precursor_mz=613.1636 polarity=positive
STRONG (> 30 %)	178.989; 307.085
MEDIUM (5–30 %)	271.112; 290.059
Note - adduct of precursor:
[2M+H]+
Deduce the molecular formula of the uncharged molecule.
C15H15ClN2O3
In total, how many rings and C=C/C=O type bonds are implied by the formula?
9
In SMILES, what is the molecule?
CC1NC(=O)CCC1NC(=O)c1c(Cl)oc2ccccc12
What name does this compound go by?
2-chloro-N-(2-methyl-6-oxopiperidin-3-yl)-1-benzofuran-3-carboxamide
Which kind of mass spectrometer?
Bruker timsTOF Pro 2
Collision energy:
40 eV
CCS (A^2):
223.1
